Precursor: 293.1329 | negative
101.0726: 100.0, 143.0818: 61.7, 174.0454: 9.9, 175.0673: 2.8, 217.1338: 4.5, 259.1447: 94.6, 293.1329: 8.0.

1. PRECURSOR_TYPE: [M-H]-
2. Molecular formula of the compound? C15H22N2O2S
3. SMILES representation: CC(=O)NCCNC(=O)CSCc1cc(C)ccc1C
4. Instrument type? Bruker timsTOF Pro 2
5. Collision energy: 20/40/60 eV combined
6. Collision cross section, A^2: 172.3
